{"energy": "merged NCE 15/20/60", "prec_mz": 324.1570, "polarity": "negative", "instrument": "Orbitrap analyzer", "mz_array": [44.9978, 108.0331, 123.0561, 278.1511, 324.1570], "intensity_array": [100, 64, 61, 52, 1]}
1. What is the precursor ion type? [M+HCOO]-
2. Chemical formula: C14H21N3O3
3. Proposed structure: CCC1(NC(=O)Nc2cccnc2OC)CCOCC1
